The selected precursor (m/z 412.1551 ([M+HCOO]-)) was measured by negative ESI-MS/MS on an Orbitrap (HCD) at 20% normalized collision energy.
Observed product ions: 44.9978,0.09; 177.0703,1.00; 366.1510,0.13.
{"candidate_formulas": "C17H25N3O4S (+0.9 ppm), C17H23ClFN5O (-1.7 ppm), C9H25Cl2F2N9 (-2.5 ppm), C14H23F6NO3 (-3.6 ppm); 35 CHNOPSFCl formulas within 5 ppm", "formula": "C17H25N3O4S", "groups": "sulfonamide; urea; benzene ring; piperidine", "smiles": "CNS(=O)(=O)C1CCN(C(=O)NC2COc3c(C)cccc3C2)CC1"}
